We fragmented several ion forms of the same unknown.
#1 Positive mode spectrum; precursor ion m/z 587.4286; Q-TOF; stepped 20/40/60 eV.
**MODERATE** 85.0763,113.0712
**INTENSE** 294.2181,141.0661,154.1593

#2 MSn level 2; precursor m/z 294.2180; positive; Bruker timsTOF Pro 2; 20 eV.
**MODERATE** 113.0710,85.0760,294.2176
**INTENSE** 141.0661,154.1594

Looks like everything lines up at 293.2107 from 587.4286 as [2M+H]+, 293.2107 from 294.2180 as [M+H]+ neutral.
formula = C16H27N3O2
fragments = from the [2M+H]+ precursor, 294.2181 C16H28N3O2+, 154.1593 C10H20N+, 141.0661 C6H9N2O2+, 113.0712 C5H9N2O+, 85.0763 C4H9N2+
smiles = O=C1CNCCN1CC(=O)N1CCC(C2CCCC2)CC1
